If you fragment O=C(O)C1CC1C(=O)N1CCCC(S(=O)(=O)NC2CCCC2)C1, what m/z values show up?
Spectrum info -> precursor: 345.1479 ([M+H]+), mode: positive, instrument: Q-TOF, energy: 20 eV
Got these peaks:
intense [above 30% of base peak]: 327.138, 196.097, 260.059, 178.087, 345.148, 84.081
moderate [5-30%]: 259.075, 277.086
CCS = 179.8
